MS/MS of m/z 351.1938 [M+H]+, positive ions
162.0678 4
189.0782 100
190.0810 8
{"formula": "C19H22N6O", "smiles": "Cc1nn(C)c(-n2cccn2)c1C(=O)N1CCC(Nc2ccccc2)C1", "instrument": "Bruker timsTOF Pro 2", "collision_energy": "40 eV", "ccs": "177.8"}
